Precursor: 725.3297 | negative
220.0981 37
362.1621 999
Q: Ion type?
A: [2M-H]-
Q: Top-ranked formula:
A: C19H25NO6
Q: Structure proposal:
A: O=C(O)CC1(NC(=O)c2ccc(OCC3CCCO3)cc2)CCOCC1
Q: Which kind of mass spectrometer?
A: Bruker timsTOF Pro 2
Q: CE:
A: 40 eV
Q: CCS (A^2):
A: 261.9
